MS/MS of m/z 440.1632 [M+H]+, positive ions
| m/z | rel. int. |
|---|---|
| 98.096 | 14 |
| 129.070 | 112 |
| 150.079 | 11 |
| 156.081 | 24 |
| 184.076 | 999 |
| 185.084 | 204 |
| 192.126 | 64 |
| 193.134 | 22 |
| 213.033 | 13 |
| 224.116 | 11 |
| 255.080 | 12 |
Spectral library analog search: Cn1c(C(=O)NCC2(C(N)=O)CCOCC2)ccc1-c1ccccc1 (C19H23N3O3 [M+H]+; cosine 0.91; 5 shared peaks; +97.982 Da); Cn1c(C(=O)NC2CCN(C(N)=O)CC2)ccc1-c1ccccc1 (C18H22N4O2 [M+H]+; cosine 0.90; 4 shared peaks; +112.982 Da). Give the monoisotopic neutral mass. 439.1566. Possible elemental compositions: C23H25N3O4S (-1.5 ppm), C21H19F2N7O2 (-2.1 ppm), C14H24F2N7O5P (+3.3 ppm); 100 CHNOPSFCl formulas within 5 ppm. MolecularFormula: C23H25N3O4S. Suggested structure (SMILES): CC(C)N1CCCn2cc(S(=O)(=O)Nc3ccc(Oc4ccccc4)cc3)cc2C1=O. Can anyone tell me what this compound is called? 1-OXO-N-(4-PHENOXYPHENYL)-2-(PROPAN-2-YL)-1H,2H,3H,4H,5H-PYRROLO[1,2-A][1,4]DIAZEPINE-8-SULFONAMIDE. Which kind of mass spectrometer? Orbitrap ID-X. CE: NCE 45%.
